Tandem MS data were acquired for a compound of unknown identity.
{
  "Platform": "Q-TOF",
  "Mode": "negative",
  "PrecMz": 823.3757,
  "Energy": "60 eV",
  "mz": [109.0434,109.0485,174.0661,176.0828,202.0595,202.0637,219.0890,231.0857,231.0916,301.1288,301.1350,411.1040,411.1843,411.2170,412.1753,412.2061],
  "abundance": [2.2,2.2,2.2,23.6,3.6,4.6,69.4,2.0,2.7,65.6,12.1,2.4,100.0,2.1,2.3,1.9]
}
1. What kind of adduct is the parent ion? [2M-H]-
2. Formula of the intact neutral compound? C22H25FN4O3
3. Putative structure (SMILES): Cc1nc2cc(=O)[nH]n2c(C)c1CC(=O)N1CCC(O)(Cc2ccc(F)cc2)CC1
